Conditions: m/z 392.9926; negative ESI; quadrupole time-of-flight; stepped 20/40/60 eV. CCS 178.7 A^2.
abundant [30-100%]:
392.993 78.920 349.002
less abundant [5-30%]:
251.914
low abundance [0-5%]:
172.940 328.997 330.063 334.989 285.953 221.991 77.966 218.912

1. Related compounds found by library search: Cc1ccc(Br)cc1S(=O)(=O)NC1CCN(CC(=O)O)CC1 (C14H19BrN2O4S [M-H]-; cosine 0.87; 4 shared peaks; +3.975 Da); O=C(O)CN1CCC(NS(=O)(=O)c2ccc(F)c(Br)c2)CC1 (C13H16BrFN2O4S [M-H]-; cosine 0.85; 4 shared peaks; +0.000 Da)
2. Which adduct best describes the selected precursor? [M-H]-
3. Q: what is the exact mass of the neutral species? 393.9998
4. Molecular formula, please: C13H16BrFN2O4S
5. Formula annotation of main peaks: 349.002 C12H15BrFN2O2S-; 251.914 C6H4BrFNO2S-; 78.920 Br-
6. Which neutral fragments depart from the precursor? CO2 (carbon dioxide) to 349.002
7. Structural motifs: carboxylic acid, tertiary amine, sulfonamide, benzene ring, piperidine, aryl fluoride, aryl bromide
8. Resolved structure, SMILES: O=C(O)CN1CCC(NS(=O)(=O)c2cc(Br)ccc2F)CC1
9. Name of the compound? 2-[4-(5-bromo-2-fluorobenzenesulfonamido)piperidin-1-yl]acetic acid
